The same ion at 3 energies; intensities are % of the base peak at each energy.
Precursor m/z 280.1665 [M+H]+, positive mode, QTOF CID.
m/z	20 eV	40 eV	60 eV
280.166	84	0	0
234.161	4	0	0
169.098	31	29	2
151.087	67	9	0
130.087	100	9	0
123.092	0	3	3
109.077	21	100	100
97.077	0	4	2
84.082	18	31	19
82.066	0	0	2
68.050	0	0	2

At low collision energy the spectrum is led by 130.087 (C6H12NO2+); at high energy, 109.077 (C6H9N2+) takes over.
Question: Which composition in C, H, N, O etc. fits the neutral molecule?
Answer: C14H21N3O3
Question: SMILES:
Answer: Cc1nn(C)cc1CCC(=O)N1CCCCC1C(=O)O
